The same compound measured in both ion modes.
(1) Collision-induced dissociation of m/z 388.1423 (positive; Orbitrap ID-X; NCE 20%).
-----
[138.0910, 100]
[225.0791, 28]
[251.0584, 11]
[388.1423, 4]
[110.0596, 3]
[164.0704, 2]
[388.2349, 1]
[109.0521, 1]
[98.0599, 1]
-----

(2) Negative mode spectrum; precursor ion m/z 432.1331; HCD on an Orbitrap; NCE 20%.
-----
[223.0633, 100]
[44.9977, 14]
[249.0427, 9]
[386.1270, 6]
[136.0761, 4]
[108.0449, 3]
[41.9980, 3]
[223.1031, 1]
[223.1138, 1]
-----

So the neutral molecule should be 387.1350 from 388.1423 as [M+H]+, 387.1349 from 432.1331 as [M+HCOO]-.
{"formula": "C20H22ClN3O3", "fragments": "from the [M+HCOO]- precursor, 386.1270 C20H21ClN3O3-, 249.0427 C12H10ClN2O2-, 223.0633 C11H12ClN2O-", "smiles": "CCOc1ccccc1NC(=O)NCC1CC(=O)N(c2ccc(Cl)cc2)C1"}
